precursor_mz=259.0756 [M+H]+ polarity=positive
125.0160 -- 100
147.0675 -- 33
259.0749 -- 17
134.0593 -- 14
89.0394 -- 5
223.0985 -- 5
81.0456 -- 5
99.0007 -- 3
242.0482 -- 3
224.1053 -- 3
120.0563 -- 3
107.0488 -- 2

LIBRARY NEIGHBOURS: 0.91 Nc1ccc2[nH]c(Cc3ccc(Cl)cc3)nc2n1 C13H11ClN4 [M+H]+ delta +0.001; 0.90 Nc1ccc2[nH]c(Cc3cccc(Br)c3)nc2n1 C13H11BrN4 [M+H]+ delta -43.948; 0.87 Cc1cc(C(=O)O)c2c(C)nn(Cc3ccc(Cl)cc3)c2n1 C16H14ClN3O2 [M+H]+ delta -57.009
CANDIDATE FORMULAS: C12H16Cl2N2 (-2.8 ppm), C13H11ClN4 (+4.3 ppm), C8H11FN6OS (-6.1 ppm); 32 CHNOPSFCl formulas within 10 ppm
FORMULA: C13H11ClN4
FRAGMENTS: 223.0985 C13H11N4+; 134.0593 C6H6N4+; 125.0160 C7H6Cl+; 89.0394 C7H5+
NEUTRAL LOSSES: ClH (hydrogen chloride) to 223.0985
GROUPS: benzene ring; pyridine; imidazole; aryl chloride
SMILES: Nc1ccc2[nH]c(Cc3cccc(Cl)c3)nc2n1
NAME: 2-[(3-chlorophenyl)methyl]-1H-imidazo[4,5-b]pyridin-5-amine
INSTRUMENT: Bruker timsTOF Pro 2
COLLISION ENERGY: 40 eV
